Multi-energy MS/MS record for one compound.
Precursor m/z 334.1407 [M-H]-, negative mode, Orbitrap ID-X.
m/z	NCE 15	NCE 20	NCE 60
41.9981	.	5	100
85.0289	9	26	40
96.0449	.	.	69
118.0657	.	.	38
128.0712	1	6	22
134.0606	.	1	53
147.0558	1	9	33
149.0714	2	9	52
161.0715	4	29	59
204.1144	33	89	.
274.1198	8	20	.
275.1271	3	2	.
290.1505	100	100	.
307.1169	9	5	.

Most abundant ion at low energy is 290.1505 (C15H20N3O3-); at high energy it is 41.9981 (CNO-).
FORMULA: C16H21N3O5
SMILES: COC(C)(C(=O)O)C(=O)N1CCN(c2ccc(C(N)=O)cc2)CC1
